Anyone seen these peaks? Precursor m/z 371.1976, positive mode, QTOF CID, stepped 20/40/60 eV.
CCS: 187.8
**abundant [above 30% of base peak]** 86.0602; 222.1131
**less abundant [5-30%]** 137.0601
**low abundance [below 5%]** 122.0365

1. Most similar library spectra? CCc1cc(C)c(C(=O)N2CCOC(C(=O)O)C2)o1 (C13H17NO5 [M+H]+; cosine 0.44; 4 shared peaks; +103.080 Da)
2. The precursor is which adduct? [M+H]+
3. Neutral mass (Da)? 370.1893
4. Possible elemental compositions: C22H22N6 (-0.7 ppm), C21H26N2O4 (+2.9 ppm), C19H23FN6O (-3.8 ppm), C17H32ClFO5 (-5.1 ppm), C15H31ClN2O6 (+8.8 ppm); 60 CHNOPSFCl formulas within 10 ppm
5. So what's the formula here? C21H26N2O4
6. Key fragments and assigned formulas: 222.1131 C12H16NO3+; 137.0601 C8H9O2+; 86.0602 C4H8NO+
7. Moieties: amide, alcohol, methoxy, secondary amine, benzene ring
8. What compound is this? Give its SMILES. CCNC(=O)COc1ccc(CNC2c3ccccc3CC2O)cc1OC
